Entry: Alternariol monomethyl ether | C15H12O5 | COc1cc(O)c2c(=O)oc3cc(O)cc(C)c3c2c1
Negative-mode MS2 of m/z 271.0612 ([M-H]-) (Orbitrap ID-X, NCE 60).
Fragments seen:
  [183.0446, 37]
  [199.0395, 11]
  [211.0394, 25]
  [213.0186, 49]
  [227.0341, 63]
  [228.0420, 90]
  [255.0287, 100]
  [256.0365, 47]
